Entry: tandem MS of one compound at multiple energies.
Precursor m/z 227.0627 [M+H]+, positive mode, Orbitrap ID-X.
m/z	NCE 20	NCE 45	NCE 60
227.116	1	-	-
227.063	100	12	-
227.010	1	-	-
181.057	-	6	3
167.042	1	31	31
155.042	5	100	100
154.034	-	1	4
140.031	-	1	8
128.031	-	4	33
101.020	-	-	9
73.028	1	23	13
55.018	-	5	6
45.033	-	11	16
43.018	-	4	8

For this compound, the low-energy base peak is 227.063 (C10H9F2N2O2+) and the high-energy base peak is 155.042 (C7H5F2N2+).
formula: C10H8F2N2O2
name: 3-(5,6-difluoro-1H-1,3-benzodiazol-1-yl)propanoic acid
smiles: O=C(O)CCn1cnc2cc(F)c(F)cc21
